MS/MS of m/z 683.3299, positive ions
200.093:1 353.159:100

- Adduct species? [2M+Na]+
- Mass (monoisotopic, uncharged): 330.1692
- Best-fit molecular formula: C17H22N4O3
- Assign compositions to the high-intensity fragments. 353.159 C17H22N4NaO3+
- Instrument: Bruker timsTOF Pro 2
- Which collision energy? 40 eV
- Collision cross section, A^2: 269.1
